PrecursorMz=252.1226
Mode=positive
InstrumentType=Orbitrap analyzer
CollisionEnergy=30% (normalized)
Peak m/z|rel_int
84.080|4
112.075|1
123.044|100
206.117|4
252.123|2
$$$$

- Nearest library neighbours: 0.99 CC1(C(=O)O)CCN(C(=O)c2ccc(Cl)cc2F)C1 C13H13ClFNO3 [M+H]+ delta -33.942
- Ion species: [M+H]+
- Computed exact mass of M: 251.1158
- Provide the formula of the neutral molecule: C13H17NO4
- Note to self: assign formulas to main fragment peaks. 206.117 C12H16NO2+, 123.044 C7H7O2+, 84.080 C5H10N+
- What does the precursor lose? CH2O2 (formic acid (or H2O + CO)) to 206.117
- Identify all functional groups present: carboxylic acid, amide, pyrrolidine, furan
- Write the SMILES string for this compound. Cc1cc(C)c(C(=O)N2CCC(C)(C(=O)O)C2)o1
